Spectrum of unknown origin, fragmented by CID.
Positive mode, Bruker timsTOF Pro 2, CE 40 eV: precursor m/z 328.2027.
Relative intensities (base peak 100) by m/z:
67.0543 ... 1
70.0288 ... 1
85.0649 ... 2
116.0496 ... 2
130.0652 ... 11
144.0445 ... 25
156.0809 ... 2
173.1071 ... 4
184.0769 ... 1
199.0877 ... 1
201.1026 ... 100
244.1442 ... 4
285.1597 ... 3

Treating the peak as [M+H]+ leaves a neutral of 328.2027 - 1.0073 = 327.1954 Da.
Searched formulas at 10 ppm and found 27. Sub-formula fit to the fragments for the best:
C10H27FN7O2P +1.9 ppm, 75%
C19H25N3O2 +2.3 ppm, 98%
C14H26ClN7 +4.9 ppm, 67%
Most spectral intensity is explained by C19H25N3O2; it sits at +2.3 ppm with RDBE 9.
Observed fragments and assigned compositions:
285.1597 C17H21N2O2+, loss of C2H5N
244.1442 C14H18N3O+, loss of C5H8O
201.1026 C12H13N2O+, loss of C7H13NO
173.1071 C11H13N2+, loss of C8H13NO2
144.0445 C9H6NO+, loss of C10H20N2O
130.0652 C9H8N+, loss of C10H18N2O2
Substructure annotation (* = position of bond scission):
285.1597 *Cn1ccc2cc(C(=O)N3CCOCC34CCC4)ccc21
244.1442 *CCN(*)C(=O)c1ccc2c(ccn2CCCN)c1
201.1026 *C(=O)c1ccc2c(ccn2CCCN)c1
173.1071 *c1ccc2c(ccn2CCCN)c1
ID: NCCCn1ccc2cc(C(=O)N3CCOCC34CCC4)ccc21  FORMULA: C19H25N3O2
